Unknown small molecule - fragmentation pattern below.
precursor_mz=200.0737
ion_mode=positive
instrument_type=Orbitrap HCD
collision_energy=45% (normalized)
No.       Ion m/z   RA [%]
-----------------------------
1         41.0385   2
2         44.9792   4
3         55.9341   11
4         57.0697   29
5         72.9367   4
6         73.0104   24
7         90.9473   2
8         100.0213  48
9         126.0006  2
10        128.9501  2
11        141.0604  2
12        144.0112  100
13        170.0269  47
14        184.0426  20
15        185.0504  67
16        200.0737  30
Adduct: [M+H]+
Formula: C9H13NO2S
Name: 2-tert-butyl-4-methyl-1,3-thiazole-5-carboxylic acid
Smiles: Cc1nc(C(C)(C)C)sc1C(=O)O
